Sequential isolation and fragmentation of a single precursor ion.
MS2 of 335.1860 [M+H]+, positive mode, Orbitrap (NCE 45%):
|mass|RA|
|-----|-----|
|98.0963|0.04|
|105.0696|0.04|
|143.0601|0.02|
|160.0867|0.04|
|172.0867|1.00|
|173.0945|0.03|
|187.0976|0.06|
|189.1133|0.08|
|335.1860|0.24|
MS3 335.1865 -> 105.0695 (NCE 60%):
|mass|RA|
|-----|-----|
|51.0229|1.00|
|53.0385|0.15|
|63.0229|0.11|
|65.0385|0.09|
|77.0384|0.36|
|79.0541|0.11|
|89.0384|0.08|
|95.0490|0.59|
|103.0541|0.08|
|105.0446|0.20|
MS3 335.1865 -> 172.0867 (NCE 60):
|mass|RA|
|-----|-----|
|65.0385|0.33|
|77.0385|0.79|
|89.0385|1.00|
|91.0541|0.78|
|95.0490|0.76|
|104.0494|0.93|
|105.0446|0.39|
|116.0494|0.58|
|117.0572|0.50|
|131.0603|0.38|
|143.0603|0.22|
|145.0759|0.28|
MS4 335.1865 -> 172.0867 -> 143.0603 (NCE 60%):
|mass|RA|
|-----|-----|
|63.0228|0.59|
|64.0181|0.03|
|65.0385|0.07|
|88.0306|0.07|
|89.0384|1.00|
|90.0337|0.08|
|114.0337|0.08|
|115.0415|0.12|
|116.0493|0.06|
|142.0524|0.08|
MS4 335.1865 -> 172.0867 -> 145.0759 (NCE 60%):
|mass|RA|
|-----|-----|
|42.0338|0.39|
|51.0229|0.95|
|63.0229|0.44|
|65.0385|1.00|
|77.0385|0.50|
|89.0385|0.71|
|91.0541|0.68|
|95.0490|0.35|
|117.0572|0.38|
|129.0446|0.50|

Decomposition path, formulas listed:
C20H23N4O+ -(C12H14N4O)-> C8H9+
C20H23N4O+ -(C10H13NO)-> C10H10N3+ -(CH3N)-> C9H7N2+
C20H23N4O+ -(C10H13NO)-> C10H10N3+ -(CHN)-> C9H9N2+
1. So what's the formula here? C20H22N4O
2. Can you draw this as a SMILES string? c1nc(-c2cnn(C)c2)ccc1CNC(=O)CCc1ccccc1C
